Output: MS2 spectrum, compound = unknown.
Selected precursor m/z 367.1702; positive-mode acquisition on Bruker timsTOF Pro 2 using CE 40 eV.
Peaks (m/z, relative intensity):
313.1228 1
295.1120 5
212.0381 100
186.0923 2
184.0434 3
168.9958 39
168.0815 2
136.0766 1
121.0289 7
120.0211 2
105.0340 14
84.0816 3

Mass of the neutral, [M+H]+ basis: 367.1702 - 1.0073 = 366.1629 Da
Mass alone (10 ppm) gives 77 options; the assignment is C18H26N2O4S, error +4.4 ppm, RDBE 7.
Main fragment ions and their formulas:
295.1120 C14H19N2O3S+, loss of C4H8O
212.0381 C9H10NO3S+, loss of C9H17NO
168.9958 C7H5O3S+, loss of C11H22N2O
121.0289 C7H5O2+, loss of C11H22N2O2S
105.0340 C7H5O+, loss of C11H22N2O3S; benzoyl
Each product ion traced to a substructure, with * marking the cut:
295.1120 *C1CCCN(C(=O)c2cccc(S(=O)(=O)N(C)C)c2)C1
212.0381 *C(=O)c1cccc(S(=O)(=O)N(C)C)c1
168.9958 *C(=O)c1cccc(S(*)(=O)=O)c1
105.0340 *C(=O)c1cccc(*)c1
The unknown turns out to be 3-[3-(cyclopropylmethoxy)piperidine-1-carbonyl]-N,N-dimethylbenzene-1-sulfonamide; its formula is C18H26N2O4S and its SMILES is C(=O)(c1cccc(S(=O)(=O)N(C)C)c1)N1CCCC(OCC2CC2)C1.
